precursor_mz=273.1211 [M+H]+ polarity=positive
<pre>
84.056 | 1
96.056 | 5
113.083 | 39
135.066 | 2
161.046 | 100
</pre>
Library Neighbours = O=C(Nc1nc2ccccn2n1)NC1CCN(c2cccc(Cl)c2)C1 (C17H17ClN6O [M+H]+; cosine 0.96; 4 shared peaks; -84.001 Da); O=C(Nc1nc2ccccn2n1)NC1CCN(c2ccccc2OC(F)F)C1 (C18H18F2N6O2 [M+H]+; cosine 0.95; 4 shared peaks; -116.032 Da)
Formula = C11H12N8O
Fragments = 161.046 C7H5N4O+, 113.083 C4H9N4+, 96.056 C4H6N3+
Smiles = Cc1n[nH]c(CNC(=O)Nc2nc3ccccn3n2)n1
Instrument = Bruker timsTOF Pro 2
Collision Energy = 20 eV
Ccs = 163.5
